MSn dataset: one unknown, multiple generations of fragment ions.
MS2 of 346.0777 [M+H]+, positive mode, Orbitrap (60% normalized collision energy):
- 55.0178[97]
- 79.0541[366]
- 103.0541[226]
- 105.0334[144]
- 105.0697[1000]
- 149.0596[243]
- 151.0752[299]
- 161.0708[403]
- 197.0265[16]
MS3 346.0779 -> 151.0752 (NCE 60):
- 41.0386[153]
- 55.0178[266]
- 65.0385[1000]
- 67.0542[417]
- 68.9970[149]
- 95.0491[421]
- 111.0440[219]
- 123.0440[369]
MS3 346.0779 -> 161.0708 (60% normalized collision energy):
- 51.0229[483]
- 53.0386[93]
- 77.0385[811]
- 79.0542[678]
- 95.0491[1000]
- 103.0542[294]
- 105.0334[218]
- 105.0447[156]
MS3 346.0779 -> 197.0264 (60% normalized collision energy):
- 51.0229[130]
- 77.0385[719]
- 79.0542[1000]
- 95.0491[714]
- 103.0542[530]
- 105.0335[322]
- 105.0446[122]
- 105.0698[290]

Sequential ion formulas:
C14H20NO5S2+ -(C5H11NO2S)-> C9H9O3S+
1. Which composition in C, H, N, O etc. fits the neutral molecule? C14H19NO5S2
2. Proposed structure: c1c(S(=O)(=O)N2CCC(S(C)(=O)=O)C2)ccc2c1CCCO2
